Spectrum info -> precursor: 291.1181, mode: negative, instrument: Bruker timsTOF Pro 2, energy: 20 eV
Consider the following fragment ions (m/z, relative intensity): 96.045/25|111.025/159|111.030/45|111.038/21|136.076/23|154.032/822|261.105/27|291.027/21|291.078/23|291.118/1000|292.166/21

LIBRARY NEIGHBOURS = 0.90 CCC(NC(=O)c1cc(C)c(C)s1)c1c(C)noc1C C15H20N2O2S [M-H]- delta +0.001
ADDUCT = [M-H]-
FORMULA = C15H20N2O2S
GROUPS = amide; thiophene
SMILES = CCc1ccsc1C(=O)NC(C)(C)c1c(C)noc1C
NAME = N-[2-(3,5-dimethyl-1,2-oxazol-4-yl)propan-2-yl]-3-ethylthiophene-2-carboxamide
